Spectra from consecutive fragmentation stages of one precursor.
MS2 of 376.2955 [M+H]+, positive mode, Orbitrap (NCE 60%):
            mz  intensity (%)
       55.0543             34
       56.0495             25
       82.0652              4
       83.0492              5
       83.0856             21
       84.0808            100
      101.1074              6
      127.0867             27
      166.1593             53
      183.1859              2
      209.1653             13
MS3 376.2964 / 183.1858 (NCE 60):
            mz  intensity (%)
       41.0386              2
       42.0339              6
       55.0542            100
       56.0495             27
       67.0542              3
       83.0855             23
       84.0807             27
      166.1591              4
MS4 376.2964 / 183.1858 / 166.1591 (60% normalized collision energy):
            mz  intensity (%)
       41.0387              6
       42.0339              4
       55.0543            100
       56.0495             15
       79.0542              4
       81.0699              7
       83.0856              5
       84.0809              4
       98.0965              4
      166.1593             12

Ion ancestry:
C22H38N3O2+, minus C11H15NO2 gives C11H23N2+, minus H3N gives C11H20N+
1. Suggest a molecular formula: C22H37N3O2
2. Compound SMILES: C1CCCC(N2CCC(NC(=O)NC3C4CCOC4C34CCCC4)CC2)C1
